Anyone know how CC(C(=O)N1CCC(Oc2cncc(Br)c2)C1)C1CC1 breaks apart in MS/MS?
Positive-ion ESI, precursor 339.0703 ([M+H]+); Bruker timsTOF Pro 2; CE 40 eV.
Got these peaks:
# above 30% of base peak
169.9607 [C6H5BrN+] 173.9556 [C5H5BrNO+] 197.9556 [C7H5BrNO+]
# 5-30%
119.0375 [C7H5NO+] 155.9454 [C5H3BrN+] 210.9636 [C8H6BrNO+] 225.9867 [C9H9BrNO+] 240.9616 [C8H6BrN2O2+]
